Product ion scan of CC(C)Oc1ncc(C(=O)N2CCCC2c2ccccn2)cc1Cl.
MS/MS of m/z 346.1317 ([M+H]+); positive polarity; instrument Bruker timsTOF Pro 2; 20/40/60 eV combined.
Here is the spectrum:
72.9842 (15), 117.0584 (7, C8H7N+), 127.9907 (24, C5H3ClNO+), 132.0817 (14, C9H10N+), 149.1083 (14), 155.9856 (100, C6H3ClNO2+), 198.0322 (6, C9H9ClNO2+), 304.0850 (28, C15H15ClN3O2+), 346.1323 (40, C18H21ClN3O2+)
